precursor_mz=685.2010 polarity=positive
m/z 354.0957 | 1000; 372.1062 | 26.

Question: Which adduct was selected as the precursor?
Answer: [2M+Na]+
Question: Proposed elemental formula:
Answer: C13H13F4N5O
Question: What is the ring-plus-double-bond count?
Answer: 8
Question: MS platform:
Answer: Bruker timsTOF Pro 2
Question: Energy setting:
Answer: 20/40/60 eV combined
Question: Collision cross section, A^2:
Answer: 254.8
